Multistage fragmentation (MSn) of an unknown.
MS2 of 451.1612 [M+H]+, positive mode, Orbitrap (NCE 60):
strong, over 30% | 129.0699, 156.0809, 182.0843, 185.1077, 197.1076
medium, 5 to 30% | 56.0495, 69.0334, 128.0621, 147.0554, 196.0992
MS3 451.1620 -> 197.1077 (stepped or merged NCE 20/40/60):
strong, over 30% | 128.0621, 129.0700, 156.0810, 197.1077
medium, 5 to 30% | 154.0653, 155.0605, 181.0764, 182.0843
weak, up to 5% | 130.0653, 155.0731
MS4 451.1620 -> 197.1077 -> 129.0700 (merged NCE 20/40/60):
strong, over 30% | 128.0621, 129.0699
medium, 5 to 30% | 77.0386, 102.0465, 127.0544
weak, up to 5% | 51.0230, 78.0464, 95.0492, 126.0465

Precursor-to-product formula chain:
C23H23N4O6+ -(C10H10N2O6)-> C13H13N2+
Question: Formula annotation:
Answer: C23H22N4O6
Question: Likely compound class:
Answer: Diazanaphthalenes / Benzodiazines
Question: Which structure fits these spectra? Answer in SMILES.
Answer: CC1(C)C(=O)N2c3ccccc3C(O)(CC(C(=O)O)n3cnc4ccccc4c3=O)C2N1O
